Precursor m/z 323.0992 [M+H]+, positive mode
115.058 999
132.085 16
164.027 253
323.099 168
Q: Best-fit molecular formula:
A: C16H19ClN2OS
Q: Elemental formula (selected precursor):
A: C16H20ClN2OS+
Q: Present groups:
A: amide; thioether; benzene ring; indole; aryl chloride
Q: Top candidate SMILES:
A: O=C(Cc1c[nH]c2ccc(Cl)cc12)NCC1CCSCC1
Q: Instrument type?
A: Bruker timsTOF Pro 2
Q: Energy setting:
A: 20 eV
Q: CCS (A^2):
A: 177.2
